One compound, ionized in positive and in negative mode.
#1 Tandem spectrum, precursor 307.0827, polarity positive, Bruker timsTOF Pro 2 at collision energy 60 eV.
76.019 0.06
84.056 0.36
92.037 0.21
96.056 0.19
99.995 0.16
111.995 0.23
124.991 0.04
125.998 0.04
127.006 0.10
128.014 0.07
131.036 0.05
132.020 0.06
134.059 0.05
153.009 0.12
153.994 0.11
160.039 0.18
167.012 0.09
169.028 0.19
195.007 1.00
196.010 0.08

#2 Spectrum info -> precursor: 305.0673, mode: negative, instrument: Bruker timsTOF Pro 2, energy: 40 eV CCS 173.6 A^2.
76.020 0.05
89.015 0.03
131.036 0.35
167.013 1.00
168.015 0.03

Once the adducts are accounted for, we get 306.0754 from 307.0827 as [M+H]+; 306.0746 from 305.0673 as [M-H]-.
1. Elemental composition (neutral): C11H11ClN8O
2. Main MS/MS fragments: from the [M-H]- precursor, 167.013 C6H4ClN4-, 131.036 C6H3N4-
3. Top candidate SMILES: Cn1cnnc1CNC(=O)Nc1nc2cc(Cl)ccn2n1
